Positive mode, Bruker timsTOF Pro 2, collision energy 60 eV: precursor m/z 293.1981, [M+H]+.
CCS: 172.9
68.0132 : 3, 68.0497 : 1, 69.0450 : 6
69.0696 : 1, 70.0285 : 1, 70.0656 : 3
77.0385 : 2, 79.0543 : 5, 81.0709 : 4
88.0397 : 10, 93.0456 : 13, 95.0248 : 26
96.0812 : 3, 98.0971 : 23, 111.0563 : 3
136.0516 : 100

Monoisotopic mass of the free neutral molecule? 292.1899. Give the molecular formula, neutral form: C15H24N4O2. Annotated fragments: 136.0516 C6H6N3O+, 98.0971 C6H12N+, 93.0456 C5H5N2+. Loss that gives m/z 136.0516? C9H19NO. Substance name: N-(2-methylpyrimidin-4-yl)-4-propoxyazepane-1-carboxamide. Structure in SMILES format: C1CCC(OCCC)CCN1C(=O)Nc1ccnc(C)n1.
